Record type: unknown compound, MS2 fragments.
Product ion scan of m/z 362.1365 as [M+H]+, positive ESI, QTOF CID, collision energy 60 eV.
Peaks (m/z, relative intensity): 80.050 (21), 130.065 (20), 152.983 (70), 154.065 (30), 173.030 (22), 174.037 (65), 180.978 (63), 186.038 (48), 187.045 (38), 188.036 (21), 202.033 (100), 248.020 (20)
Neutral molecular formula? C18H23N3OS2. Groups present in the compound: amide; tertiary amine; thioether; piperidine; thiophene. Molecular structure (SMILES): CN1CCC(NC(=O)c2c(-n3cccc3)sc3c2CCSC3)CC1. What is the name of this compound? N-(1-methylpiperidin-4-yl)-2-(1H-pyrrol-1-yl)-4H,5H,7H-thieno[2,3-c]thiopyran-3-carboxamide.
